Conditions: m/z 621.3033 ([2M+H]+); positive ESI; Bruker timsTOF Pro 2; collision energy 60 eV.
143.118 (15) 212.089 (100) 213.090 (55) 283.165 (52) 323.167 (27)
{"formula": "C16H20F2N2O2", "precursor_ion": "C32H41F4N4O4+", "fragments": "143.118 C7H15N2O+", "smiles": "CC(C)C1C(=O)NCCN1C(=O)CCc1cc(F)ccc1F", "name": "4-[3-(2,5-difluorophenyl)propanoyl]-3-(propan-2-yl)piperazin-2-one"}
